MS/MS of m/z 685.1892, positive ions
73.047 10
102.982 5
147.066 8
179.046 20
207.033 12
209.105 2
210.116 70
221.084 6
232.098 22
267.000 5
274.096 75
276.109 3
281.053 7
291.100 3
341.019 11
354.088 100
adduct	[2M+Na]+
formula	C16H17N3O3S
fragments	102.982 CH4NaO2S+
groups	sulfone; benzene ring; indole
smiles	S(C)(=O)(=O)C1(c2nc(-c3cccc4[nH]ccc34)no2)CCCC1
instrument	Bruker timsTOF Pro 2
collision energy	60 eV
ccs	239.7
